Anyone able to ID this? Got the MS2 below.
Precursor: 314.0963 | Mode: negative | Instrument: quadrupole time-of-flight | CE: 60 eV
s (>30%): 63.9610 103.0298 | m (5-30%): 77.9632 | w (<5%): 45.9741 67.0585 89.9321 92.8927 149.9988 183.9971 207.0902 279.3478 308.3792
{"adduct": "[M-H]-", "formula": "C16H17N3O2S", "smiles": "Cc1ccc(CS(=O)(=O)NCc2cncc(C#N)c2)cc1C", "name": "N-[(5-cyanopyridin-3-yl)methyl]-1-(3,4-dimethylphenyl)methanesulfonamide"}
